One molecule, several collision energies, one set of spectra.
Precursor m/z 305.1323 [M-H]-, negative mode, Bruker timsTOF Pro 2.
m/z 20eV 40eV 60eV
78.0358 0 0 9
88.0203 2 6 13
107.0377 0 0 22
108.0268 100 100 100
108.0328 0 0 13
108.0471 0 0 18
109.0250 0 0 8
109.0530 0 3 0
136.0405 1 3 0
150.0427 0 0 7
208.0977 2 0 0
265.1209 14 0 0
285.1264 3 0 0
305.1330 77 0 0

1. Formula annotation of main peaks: 265.1209 C13H17N2O4-; 108.0268 C3H4F2NO-; 107.0377 C6H5NO-; 88.0203 C3H3FNO-
2. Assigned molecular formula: C13H20F2N2O4
3. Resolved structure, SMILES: CNC(=O)C(F)(F)C1(O)CCN(C(=O)OCC2CC2)CC1
4. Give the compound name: cyclopropylmethyl 4-[difluoro(methylcarbamoyl)methyl]-4-hydroxypiperidine-1-carboxylate
